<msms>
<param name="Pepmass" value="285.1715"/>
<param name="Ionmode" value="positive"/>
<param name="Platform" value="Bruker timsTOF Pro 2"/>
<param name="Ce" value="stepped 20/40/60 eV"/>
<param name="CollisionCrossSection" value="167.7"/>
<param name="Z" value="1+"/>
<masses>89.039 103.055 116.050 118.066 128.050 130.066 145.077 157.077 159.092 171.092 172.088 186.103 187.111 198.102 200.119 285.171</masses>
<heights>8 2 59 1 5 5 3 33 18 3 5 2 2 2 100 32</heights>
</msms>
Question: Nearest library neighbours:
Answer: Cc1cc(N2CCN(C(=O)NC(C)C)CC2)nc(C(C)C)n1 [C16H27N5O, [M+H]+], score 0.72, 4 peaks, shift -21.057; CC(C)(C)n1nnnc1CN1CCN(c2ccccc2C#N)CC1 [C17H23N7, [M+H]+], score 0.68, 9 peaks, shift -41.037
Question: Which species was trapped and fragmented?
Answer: [M+H]+
Question: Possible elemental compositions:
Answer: C16H20N4O (+1.8 ppm), C14H25N2O2P (-4.0 ppm), C10H25ClN4O3 (+9.5 ppm); 16 CHNOPSFCl formulas within 10 ppm
Question: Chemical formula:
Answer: C16H20N4O
Question: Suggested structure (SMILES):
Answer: Cc1nc(CN(C)CC(=O)NC2CC2)nc2ccccc12
